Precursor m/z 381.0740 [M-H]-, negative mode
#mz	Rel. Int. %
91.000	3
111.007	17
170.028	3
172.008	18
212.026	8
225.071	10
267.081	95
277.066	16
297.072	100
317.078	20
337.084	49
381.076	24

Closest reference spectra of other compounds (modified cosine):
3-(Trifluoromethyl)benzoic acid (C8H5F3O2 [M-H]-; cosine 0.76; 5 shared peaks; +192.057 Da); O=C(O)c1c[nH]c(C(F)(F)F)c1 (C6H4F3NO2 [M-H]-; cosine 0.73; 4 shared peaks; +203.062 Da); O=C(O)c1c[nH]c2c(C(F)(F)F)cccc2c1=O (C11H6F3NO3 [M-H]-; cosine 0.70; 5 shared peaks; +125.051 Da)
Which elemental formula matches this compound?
C14H17F3N2O5S
Annotated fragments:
337.084 C13H16F3N2O3S-, 317.078 C13H15F2N2O3S-, 297.072 C13H14FN2O3S-, 267.081 C12H15N2O3S-, 212.026 C8H8N2O3S-, 172.008 C6H6NO3S-, 111.007 C3H2F3O-, 91.000 C3HF2O-
Which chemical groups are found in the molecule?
carboxylic acid, aniline nitrogen, sulfonamide, benzene ring, morpholine, trifluoromethyl
Report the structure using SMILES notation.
CC1(C)CN(c2ccc(S(N)(=O)=O)cc2C(=O)O)CC(C(F)(F)F)O1
Instrument:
Bruker timsTOF Pro 2
Which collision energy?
20 eV
CCS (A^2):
184.2
